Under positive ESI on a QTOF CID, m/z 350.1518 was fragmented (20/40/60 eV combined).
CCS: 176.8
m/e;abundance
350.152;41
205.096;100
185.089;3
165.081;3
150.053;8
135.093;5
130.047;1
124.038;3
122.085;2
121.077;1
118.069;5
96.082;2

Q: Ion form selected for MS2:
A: [M+H]+
Q: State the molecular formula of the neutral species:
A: C15H22F3N3OS
Q: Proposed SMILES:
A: Cc1nn(CC(F)(F)F)c(C)c1C(C)C(=O)N1CCCSCC1
